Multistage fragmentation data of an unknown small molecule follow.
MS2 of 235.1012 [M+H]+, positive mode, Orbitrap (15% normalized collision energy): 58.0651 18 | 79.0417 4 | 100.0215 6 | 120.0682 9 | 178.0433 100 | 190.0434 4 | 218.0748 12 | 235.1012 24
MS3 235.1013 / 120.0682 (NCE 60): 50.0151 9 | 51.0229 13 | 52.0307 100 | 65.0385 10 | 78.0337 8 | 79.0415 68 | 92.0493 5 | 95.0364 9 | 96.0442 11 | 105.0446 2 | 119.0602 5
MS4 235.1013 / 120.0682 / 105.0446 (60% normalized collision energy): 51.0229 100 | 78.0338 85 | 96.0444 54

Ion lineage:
C11H15N4S+, minus C4H7N2S gives C7H8N2+, minus CH3 gives C6H5N2+
- what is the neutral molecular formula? C11H14N4S
- Inferred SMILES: CC(=NNC(=S)N1CCC1)c1ccccn1
